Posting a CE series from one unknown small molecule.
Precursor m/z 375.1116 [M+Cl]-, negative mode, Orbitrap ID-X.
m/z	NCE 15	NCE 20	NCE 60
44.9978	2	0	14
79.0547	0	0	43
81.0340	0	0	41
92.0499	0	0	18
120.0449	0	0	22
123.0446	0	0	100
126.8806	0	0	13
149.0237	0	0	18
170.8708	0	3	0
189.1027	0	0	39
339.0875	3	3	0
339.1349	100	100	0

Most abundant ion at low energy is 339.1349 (C19H19N2O4-); at high energy it is 123.0446 (C7H7O2-).
Which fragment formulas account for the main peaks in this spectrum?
339.1349 C19H19N2O4-; 189.1027 C11H13N2O-; 123.0446 C7H7O2-; 120.0449 C7H6NO-; 92.0499 C6H6N-; 81.0340 C5H5O-; 79.0547 C6H7-
Composition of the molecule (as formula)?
C19H20N2O4
Any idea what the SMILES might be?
Cc1cc(=O)oc(C)c1C(=O)Nc1ccccc1C(=O)N1CCCC1
Common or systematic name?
4,6-dimethyl-2-oxo-N-[2-(1-pyrrolidinylcarbonyl)phenyl]-2H-pyran-5-carboxamide
